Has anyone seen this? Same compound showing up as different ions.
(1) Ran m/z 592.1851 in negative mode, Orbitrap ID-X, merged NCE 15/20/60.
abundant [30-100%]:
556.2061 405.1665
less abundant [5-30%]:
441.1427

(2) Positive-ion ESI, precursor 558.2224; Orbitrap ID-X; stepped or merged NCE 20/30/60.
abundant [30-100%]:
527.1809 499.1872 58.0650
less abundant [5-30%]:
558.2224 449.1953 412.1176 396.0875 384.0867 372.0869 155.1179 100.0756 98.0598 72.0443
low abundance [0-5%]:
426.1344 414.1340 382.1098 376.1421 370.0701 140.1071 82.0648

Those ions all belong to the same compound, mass 557.2157 from 592.1851 as [M+Cl]-; 557.2151 from 558.2224 as [M+H]+.
From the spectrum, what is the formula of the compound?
C26H32ClN7O5
Which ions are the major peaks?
from the [M+H]+ precursor, 527.1809 C25H28ClN6O5+, 499.1872 C24H28ClN6O4+, 155.1179 C8H15N2O+, 100.0756 C5H10NO+, 58.0650 C3H8N+
Inferred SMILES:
CNC(=O)COc1cc2cc(Nc3nc(N4CCC(C(=O)N(C)C)CC4)ncc3Cl)cc(OC)c2n(C)c1=O
